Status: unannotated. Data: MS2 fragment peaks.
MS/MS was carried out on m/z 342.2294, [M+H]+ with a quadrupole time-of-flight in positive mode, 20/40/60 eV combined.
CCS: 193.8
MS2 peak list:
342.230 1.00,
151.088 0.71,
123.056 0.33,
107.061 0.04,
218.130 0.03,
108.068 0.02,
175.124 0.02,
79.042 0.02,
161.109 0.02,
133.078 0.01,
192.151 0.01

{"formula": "C19H27N5O", "smiles": "CCn1nc(C)c(C(=O)NCC2CCN(c3ccncc3)CC2)c1C", "name": "1-ethyl-3,5-dimethyl-N-{[1-(pyridin-4-yl)piperidin-4-yl]methyl}-1H-pyrazole-4-carboxamide"}
